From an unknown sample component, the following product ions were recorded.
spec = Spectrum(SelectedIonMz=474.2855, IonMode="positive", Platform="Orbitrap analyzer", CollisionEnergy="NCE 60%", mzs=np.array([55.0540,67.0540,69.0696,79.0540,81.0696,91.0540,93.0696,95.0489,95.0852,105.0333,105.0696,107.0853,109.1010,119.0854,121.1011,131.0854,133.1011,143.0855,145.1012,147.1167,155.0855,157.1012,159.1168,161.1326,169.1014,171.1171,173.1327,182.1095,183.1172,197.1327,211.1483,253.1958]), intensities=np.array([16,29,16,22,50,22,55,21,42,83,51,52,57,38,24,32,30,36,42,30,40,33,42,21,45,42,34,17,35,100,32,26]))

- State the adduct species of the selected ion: [M+NH4]+
- Neutral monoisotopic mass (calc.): 456.2512
- Formula, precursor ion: C27H40NO6+
- Major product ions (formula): 197.1327 C15H17+; 169.1014 C13H13+; 109.1010 C8H13+; 107.0853 C8H11+; 105.0696 C8H9+; 105.0333 C7H5O+; 93.0696 C7H9+; 81.0696 C6H9+
- Calculated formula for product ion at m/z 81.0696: C6H9+
- Neutral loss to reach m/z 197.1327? C12H23NO6
- Diagnostic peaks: 105.0333 = benzoyl
- Formula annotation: C27H36O6
- Rings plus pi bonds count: 10
- What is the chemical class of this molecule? Lipids and lipid-like molecules > Prenol lipids > Diterpenoids
- Biosynthetic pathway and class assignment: Terpenoids > Diterpenoids > Labdane diterpenoids
- Substructure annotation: carboxylic acid, ester, alcohol, benzene ring
- Structure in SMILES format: C=C1C(O)C(OC(=O)c2ccccc2)C2C(C)(C(=O)O)CCCC2(C)C1CCC(C)=CCO
- Reported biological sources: Scoparia dulcis
